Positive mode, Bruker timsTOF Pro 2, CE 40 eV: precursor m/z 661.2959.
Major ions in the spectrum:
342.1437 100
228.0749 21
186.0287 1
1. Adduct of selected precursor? [2M+Na]+
2. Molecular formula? C16H21N3O4
3. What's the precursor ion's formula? C32H42N6NaO8+
4. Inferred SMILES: COC1(c2noc(-c3ncccc3OC(C)C)n2)CCOCC1
